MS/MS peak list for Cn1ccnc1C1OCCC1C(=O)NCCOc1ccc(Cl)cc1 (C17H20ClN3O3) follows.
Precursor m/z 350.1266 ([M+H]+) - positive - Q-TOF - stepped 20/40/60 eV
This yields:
strong (>30%): 153.103 [C8H13N2O+] 179.082 [C9H11N2O2+] 350.127 [C17H21ClN3O3+]
medium (5-30%): 107.061 [C6H7N2+] 111.056 [C5H7N2O+] 120.067 121.076 [C7H9N2+] 122.084 [C7H10N2+] 123.092 [C7H11N2+] 133.076 [C8H9N2+] 135.092 [C8H11N2+]
weak (<5%): 83.061 [C4H7N2+] 109.040 [C5H5N2O+] 119.061 [C7H7N2+] 155.027 [C8H8ClO+] 161.071 [C9H9N2O+]
CCS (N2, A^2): 176.4
